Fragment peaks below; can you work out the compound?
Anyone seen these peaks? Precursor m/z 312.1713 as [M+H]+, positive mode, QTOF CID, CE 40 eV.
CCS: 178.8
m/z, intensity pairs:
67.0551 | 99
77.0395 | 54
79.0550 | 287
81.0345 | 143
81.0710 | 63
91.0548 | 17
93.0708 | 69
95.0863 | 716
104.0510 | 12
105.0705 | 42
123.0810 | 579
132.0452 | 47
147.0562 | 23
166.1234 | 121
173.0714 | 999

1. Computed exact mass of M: 311.1634
2. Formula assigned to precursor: C18H22N3O2+
3. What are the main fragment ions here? 173.0714 C10H9N2O+; 123.0810 C8H11O+; 95.0863 C7H11+; 81.0345 C5H5O+; 79.0550 C6H7+
4. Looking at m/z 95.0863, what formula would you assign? C7H11+
5. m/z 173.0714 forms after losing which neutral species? C8H13NO
6. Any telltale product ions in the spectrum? 77.0395 = phenyl
7. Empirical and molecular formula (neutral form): C18H21N3O2
8. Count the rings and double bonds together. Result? 10
9. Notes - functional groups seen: amide; benzene ring
10. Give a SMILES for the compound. O=C(NCCn1ncc2ccccc2c1=O)C1C2CCCCC21
